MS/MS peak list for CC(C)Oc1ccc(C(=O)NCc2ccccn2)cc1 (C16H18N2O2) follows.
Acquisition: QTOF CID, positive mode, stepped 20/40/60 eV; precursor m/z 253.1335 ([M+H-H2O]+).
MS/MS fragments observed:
65.0387, 11
92.0497, 100
211.0870, 23
253.1342, 41
CCS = 162.1
